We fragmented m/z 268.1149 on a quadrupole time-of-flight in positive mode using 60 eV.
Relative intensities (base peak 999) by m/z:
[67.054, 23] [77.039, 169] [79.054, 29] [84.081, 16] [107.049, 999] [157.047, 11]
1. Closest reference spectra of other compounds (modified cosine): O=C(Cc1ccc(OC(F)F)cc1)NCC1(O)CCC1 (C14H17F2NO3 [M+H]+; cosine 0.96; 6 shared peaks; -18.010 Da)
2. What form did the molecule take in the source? [M+H-CH3OH]+
3. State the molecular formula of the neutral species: C15H19F2NO3
4. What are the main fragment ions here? 107.049 C7H7O+, 77.039 C6H5+
5. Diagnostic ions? 107.049 = hydroxybenzyl; 77.039 = phenyl
6. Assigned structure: c1cc(CC(=O)NC2CCC2COC)ccc1OC(F)F
